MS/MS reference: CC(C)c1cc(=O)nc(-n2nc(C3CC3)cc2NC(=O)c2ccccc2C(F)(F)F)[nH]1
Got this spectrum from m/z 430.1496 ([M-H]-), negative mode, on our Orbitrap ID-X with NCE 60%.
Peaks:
41.998 165 CNO-
135.057 201 C7H7N2O-
145.027 605 C7H4F3-
148.052 999 C7H6N3O-
153.067 649
217.110 66
224.084 63
294.088 75
